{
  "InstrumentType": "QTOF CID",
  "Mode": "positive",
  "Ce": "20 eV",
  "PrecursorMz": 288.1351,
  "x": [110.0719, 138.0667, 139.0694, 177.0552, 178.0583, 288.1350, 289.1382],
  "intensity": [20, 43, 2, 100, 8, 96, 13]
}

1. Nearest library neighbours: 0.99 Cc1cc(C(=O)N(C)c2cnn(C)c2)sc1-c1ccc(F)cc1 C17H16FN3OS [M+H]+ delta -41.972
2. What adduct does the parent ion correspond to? [M+H]+
3. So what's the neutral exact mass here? 287.1270
4. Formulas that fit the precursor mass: C15H17N3O3 (+2.9 ppm), C11H21F3NO2P (+5.7 ppm), C11H23ClFNO4 (-7.5 ppm), C15H20ClF2N (+9.0 ppm); 28 CHNOPSFCl formulas within 10 ppm
5. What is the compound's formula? C15H17N3O3
6. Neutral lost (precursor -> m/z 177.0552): C5H9N3
7. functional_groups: amide; benzene ring; pyrazole
8. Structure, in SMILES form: CN(C(=O)c1ccc2c(c1)OCCCO2)c1cnn(C)c1
